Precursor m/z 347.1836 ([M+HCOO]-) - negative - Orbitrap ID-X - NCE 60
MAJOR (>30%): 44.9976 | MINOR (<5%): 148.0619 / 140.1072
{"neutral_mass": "302.1855", "candidate_formulas": "C15H22N6O (-0.4 ppm), C17H25F3O (-1.2 ppm), C10H22F4N6 (+3.9 ppm); 9 CHNOPSFCl formulas within 5 ppm", "formula": "C15H22N6O", "smiles": "Cn1ncc2c(N3CCC(C(=O)NC(C)(C)C)C3)ncnc21"}
